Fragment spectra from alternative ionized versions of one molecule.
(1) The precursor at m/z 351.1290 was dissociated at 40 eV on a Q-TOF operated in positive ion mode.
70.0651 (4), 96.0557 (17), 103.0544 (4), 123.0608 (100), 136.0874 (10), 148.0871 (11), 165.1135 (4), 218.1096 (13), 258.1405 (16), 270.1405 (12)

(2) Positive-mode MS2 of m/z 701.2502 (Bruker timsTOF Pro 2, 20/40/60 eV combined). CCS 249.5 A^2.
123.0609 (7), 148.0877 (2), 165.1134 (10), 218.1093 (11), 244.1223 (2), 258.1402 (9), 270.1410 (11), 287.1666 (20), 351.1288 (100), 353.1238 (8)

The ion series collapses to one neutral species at 350.1217 from 351.1290 as [M+H]+, 350.1215 from 701.2502 as [2M+H]+.
FORMULA	C16H19FN4O2S
FRAGMENTS	from the [M+H]+ precursor, 148.0871 C8H10N3+; 136.0874 C7H10N3+; 123.0608 C8H8F+; 103.0544 C8H7+; 96.0557 C4H6N3+
SMILES	Cc1ccc(CS(=O)(=O)Nc2ccc(C3CCCN3)nn2)c(F)c1
NAME	1-(2-fluoro-4-methylphenyl)-N-[6-(pyrrolidin-2-yl)pyridazin-3-yl]methanesulfonamide
